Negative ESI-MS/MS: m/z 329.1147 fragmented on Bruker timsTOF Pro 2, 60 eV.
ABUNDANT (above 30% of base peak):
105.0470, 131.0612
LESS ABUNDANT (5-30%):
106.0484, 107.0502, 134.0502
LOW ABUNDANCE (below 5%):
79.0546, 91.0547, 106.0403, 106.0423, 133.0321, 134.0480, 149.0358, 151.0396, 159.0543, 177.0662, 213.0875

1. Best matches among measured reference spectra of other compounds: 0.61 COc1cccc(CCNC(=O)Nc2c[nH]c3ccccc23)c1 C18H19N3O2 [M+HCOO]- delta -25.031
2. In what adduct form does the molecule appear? [M-H]-
3. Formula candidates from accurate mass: C17H18N2O5 (+1.2 ppm), C9H23ClN6O3S (-6.4 ppm), C9H21Cl2FN8 (-9.2 ppm); 64 CHNOPSFCl formulas within 10 ppm
4. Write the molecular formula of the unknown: C17H18N2O5
5. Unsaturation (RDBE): 10
6. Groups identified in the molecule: carboxylic acid, amide, carbamate, benzene ring
7. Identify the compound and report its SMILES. O=C(O)C1CC=CCC1C(=O)Nc1ccc(N2CCOC2=O)cc1
